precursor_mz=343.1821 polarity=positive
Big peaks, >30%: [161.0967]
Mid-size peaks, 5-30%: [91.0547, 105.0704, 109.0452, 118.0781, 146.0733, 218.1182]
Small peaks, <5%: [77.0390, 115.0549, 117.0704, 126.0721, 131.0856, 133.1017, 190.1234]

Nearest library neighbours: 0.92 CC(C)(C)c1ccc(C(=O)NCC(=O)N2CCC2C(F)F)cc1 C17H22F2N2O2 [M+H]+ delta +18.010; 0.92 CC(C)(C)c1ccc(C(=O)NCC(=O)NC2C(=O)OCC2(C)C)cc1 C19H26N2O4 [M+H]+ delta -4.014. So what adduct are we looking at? [M+H]+. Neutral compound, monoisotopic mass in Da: 342.1744. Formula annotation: C20H23FN2O2. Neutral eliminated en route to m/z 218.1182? C7H8FN. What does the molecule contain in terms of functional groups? amide; benzene ring; aryl fluoride. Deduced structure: CC(C)(C)c1ccc(C(=O)NCC(=O)NCc2ccc(F)cc2)cc1. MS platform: Bruker timsTOF Pro 2. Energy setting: 20/40/60 eV combined. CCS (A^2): 196.8.
